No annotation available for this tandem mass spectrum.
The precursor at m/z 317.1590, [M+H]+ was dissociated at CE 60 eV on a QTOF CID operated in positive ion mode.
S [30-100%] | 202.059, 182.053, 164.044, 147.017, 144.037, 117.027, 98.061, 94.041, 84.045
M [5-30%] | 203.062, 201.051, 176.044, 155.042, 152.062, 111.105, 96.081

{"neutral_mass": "316.1511", "precursor_ion": "C14H20F3N4O+", "fragments": "202.059 C8H7F3N3+, 182.053 C8H6F2N3+, 147.017 C5H2F3N2+, 144.037 C5H4F2N3+, 98.061 C5H8NO+", "formula": "C14H19F3N4O", "rdbe": "6", "groups": "lactam; aniline nitrogen; pyrimidine; trifluoromethyl", "smiles": "CC(C)(C)C1NC(=O)CCC1Nc1nccc(C(F)(F)F)n1"}
